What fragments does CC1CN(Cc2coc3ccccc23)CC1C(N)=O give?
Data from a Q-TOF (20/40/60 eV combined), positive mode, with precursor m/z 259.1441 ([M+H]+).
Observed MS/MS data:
strong (>30%): 131.050 [C9H7O+] 259.140
medium (5-30%): 103.055 [C8H7+] 77.040 [C6H5+] 127.087 [C6H11N2O+]
weak (<5%): 176.094
CCS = 159.6
